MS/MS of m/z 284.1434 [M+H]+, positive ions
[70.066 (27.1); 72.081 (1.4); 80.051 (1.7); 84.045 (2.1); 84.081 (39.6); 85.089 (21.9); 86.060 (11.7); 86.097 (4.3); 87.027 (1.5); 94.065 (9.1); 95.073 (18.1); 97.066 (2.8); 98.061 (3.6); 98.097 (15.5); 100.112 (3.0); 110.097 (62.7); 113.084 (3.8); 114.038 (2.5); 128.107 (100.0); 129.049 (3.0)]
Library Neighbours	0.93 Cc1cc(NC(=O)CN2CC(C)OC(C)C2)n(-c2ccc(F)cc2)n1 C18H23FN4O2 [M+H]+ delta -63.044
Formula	C13H21N3O2S
Smiles	c1(C)sc(NC(=O)CN2CC(C)OC(C)C2)nc1C
Instrument	Bruker timsTOF Pro 2
Collision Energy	60 eV
Ccs	167.8
